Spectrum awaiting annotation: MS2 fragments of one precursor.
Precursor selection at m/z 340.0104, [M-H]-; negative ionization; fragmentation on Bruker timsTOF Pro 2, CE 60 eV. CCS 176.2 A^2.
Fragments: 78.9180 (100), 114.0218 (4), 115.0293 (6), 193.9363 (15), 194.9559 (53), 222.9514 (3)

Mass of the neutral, [M-H]- basis: 340.0104 + 1.0073 = 341.0177 Da
Elemental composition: C13H13BrFN3O2, +0.5 ppm, RDBE 8.
My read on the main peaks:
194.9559 C7H4BrN2-, loss of C6H8FNO2
115.0293 C7H3N2-, loss of C6H9BrFNO2
114.0218 C7H2N2-, loss of C6H10BrFNO2
78.9180 Br-, loss of C13H12FN3O2; bromide
Candidate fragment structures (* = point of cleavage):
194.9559 *c1n[nH]c2ccc(Br)cc12
115.0293 *c1ccc2[nH]nc(*)c2c1
114.0218 *c1ccc2[nH]nc(*)c2c1
Thus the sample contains [(2S,4S)-1-(5-bromo-1H-indazole-3-carbonyl)-4-fluoropyrrolidin-2-yl]methanol (C13H13BrFN3O2), drawn as O=C(c1n[nH]c2ccc(Br)cc12)N1CC(F)CC1CO.
